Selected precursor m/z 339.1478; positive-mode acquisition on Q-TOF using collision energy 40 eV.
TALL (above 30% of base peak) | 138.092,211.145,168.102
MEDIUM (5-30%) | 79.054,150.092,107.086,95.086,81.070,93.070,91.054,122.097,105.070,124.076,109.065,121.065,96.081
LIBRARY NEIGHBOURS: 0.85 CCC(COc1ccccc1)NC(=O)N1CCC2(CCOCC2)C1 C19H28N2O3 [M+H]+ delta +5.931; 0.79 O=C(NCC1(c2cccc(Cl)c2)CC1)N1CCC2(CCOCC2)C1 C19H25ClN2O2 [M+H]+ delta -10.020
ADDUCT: [M+H]+
NEUTRAL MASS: 338.1397
FORMULA: C17H23ClN2O3
FRAGMENTS: 211.145 C11H19N2O2+; 168.102 C9H14NO2+; 150.092 C9H12NO+; 138.092 C8H12NO+; 79.054 C6H7+
SMILES: O=C(NCCOc1ccc(Cl)cc1)N1CCC2(CCOCC2)C1
NAME: N-[2-(4-chlorophenoxy)ethyl]-8-oxa-2-azaspiro[4.5]decane-2-carboxamide
